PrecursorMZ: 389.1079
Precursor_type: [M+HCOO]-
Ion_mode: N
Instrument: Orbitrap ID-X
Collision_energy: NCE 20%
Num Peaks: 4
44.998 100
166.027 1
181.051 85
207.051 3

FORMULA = C15H20O9
FRAGMENTS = 181.051 C9H9O4-; 44.998 CHO2-
SMILES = COC(=O)c1ccc(OC2OC(CO)C(O)C(O)C2O)c(OC)c1
NAME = Methyl vanillate glucoside
